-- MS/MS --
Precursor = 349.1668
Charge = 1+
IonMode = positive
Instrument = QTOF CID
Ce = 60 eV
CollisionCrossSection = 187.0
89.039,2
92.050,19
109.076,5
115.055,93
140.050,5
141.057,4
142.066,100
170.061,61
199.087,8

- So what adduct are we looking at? [M+H]+
- Give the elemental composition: C20H20N4O2
- SMILES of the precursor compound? Cc1ccc2cc(C(=O)NCCC(=O)NCc3ccccn3)ccc2n1
